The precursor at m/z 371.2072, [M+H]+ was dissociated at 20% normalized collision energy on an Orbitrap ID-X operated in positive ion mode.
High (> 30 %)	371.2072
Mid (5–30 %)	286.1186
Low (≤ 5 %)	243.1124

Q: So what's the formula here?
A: C20H26N4O3
Q: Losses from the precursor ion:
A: C5H11N (piperidine) to 286.1186
Q: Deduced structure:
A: CN1C(=O)NC(c2ccc(O)cc2)C2=C1CN(CCN1CCCCC1)C2=O
